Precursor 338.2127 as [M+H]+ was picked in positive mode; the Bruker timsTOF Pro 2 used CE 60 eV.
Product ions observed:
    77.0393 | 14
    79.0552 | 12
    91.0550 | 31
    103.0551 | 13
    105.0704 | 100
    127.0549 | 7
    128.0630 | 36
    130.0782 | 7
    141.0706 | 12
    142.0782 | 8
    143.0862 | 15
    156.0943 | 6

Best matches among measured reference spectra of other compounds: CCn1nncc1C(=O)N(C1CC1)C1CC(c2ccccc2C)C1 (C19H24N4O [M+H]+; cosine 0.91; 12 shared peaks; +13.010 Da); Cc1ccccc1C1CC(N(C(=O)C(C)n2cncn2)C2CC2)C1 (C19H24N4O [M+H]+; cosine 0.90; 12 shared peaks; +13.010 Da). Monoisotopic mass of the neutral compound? 337.2042. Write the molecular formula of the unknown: C22H27NO2. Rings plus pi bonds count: 10. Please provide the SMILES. Cc1ccccc1C1(CNC(=O)CCc2ccccc2)CCOCC1. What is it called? N-{[4-(2-methylphenyl)oxan-4-yl]methyl}-3-phenylpropanamide.
